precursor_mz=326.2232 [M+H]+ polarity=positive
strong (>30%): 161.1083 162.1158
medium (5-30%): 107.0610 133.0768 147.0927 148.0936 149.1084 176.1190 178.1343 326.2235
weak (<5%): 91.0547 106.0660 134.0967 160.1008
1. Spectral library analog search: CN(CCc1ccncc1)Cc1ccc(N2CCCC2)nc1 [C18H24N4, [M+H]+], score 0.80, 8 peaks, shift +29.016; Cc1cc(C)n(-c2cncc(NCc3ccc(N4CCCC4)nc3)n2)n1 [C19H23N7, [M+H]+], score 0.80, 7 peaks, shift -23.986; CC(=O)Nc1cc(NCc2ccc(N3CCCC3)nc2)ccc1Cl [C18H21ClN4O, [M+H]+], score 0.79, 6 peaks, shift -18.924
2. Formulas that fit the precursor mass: C12H29ClFN7 (+0.7 ppm), C20H27N3O (+1.6 ppm), C12H31N5O3S (+3.6 ppm), C15H33FNO3P (-7.0 ppm), C14H32ClN3O3 (+8.3 ppm); 16 CHNOPSFCl formulas within 10 ppm
3. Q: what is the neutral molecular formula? C20H27N3O
4. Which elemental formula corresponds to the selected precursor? C20H28N3O+
5. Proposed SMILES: C1CCCN1c1ccc(CNC(CC)(CO)c2ccccc2)cn1
6. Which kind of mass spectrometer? Bruker timsTOF Pro 2
7. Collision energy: 40 eV
8. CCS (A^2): 184.2
